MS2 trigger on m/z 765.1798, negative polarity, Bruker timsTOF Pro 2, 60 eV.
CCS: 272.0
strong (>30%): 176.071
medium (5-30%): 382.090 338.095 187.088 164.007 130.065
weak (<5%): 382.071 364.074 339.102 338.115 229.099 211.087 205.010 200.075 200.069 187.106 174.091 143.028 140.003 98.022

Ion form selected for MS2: [2M-H]-
From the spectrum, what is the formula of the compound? C19H17N3O4S
Best-matching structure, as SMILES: c1(CCC(=O)N2Cc3ccccc3CC2C(=O)O)nc(-c2ccsc2)no1
